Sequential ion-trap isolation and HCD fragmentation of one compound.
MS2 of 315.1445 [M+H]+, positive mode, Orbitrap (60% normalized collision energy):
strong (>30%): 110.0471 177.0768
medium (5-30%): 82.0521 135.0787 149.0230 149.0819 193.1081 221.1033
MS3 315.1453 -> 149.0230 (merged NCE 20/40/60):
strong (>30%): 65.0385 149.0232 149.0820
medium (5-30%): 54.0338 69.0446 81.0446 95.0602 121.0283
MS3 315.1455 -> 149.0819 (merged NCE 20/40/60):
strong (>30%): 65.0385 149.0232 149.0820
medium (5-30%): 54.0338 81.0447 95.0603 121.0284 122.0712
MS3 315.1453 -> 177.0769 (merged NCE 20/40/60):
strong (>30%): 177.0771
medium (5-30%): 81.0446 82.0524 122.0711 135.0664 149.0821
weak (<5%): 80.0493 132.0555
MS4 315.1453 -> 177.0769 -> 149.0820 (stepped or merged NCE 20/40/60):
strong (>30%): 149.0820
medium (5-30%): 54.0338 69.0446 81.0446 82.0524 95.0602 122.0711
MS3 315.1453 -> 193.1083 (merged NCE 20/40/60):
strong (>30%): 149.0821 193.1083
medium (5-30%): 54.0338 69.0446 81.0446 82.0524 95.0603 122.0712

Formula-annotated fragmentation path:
C16H19N4O3+ -(C9H10O3)-> C7H9N4+
C16H19N4O3+ -(C8H10O2)-> C8H9N4O+ -(CO)-> C7H9N4+
C16H19N4O3+ -(C7H6O2)-> C9H13N4O+
formula: C16H18N4O3
smiles: c1ccccc1OCC(=O)Nc1cnc(N2CCOCC2)nc1
name: N-[2-(MORPHOLIN-4-YL)PYRIMIDIN-5-YL]-2-PHENOXYACETAMIDE
